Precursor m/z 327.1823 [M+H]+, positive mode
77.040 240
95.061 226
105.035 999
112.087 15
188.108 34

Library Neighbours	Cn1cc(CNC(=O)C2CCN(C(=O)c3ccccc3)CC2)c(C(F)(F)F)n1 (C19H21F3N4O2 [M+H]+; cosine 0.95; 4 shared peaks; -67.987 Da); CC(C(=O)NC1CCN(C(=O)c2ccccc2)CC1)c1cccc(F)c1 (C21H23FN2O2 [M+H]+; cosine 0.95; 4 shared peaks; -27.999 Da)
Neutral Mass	326.1743
Formula	C18H22N4O2
Diagnostic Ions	105.035 = benzoyl, 77.040 = phenyl
Rdbe	10
Smiles	Cn1nccc1CNC(=O)C1CCN(C(=O)c2ccccc2)CC1
Instrument	Bruker timsTOF Pro 2
Collision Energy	40 eV
Ccs	171.6
